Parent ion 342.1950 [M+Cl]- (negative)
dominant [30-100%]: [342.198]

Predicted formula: C17H29N3O2. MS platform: Orbitrap ID-X. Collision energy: merged NCE 15/20/60.
